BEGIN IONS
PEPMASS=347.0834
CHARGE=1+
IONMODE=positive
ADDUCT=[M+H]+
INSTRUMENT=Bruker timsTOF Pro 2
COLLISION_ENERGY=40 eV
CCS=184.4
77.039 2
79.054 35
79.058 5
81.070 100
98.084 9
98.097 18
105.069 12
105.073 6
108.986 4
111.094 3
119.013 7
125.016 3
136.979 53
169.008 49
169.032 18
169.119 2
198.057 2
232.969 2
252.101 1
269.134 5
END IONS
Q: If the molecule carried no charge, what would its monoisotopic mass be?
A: 346.0754
Q: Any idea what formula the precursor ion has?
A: C14H20ClN2O4S+
Q: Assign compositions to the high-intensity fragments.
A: 136.979 C7H2ClO+; 81.070 C6H9+; 79.054 C6H7+
Q: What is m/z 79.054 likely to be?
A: C6H7+
Q: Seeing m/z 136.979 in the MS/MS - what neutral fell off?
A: C7H18N2O3S
Q: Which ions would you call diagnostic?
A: 125.016 = chlorobenzyl; 77.039 = phenyl
Q: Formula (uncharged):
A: C14H19ClN2O4S
Q: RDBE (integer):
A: 6
Q: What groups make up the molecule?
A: ester; methoxy; primary amine; sulfonamide; benzene ring; aryl chloride
Q: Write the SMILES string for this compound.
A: C1(NS(=O)(=O)c2ccc(C(=O)OC)c(Cl)c2)CCC(N)CC1
